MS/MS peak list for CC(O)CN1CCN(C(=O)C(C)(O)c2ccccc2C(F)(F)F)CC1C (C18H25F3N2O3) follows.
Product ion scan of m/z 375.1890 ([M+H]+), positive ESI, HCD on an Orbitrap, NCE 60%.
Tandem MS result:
43.018:84 56.049:28 84.080:64 97.076:26 98.084:74 102.091:37 111.091:54 133.044:28 153.051:44 171.041:100 173.057:54 189.052:40
